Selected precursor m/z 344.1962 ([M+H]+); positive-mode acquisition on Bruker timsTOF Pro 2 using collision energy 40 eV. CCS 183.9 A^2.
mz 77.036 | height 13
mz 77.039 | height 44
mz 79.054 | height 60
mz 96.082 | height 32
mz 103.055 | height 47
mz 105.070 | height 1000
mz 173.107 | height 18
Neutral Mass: 343.1896
Candidate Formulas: C19H25N3O3 (-1.9 ppm), C14H28F3N3OS (-4.6 ppm), C10H30N7O2PS (-8.8 ppm); 39 CHNOPSFCl formulas within 10 ppm
Formula: C19H25N3O3
Groups: amide; alcohol; benzene ring; pyrazole
Smiles: Cc1cccc(COCC(=O)NC2CC(Cn3cccn3)CC2O)c1
